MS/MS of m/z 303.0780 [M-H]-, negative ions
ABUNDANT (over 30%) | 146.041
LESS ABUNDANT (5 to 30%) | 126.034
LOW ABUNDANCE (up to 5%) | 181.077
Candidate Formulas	C12H18Cl2N4O (-1.6 ppm), C8H21N2O6PS (-1.7 ppm), C15H13FN2O4 (-2.2 ppm), C13H21ClN2S2 (+5.9 ppm); 62 CHNOPSFCl formulas within 10 ppm
Formula	C15H13FN2O4
Fragments	146.041 C9H5FN-; 126.034 C9H4N-
Smiles	O=C(O)C1COCCN1C(=O)c1cc(F)cc2cccnc12
Name	4-(6-fluoroquinoline-8-carbonyl)morpholine-3-carboxylic acid
Instrument	Bruker timsTOF Pro 2
Collision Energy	40 eV
Ccs	169.8
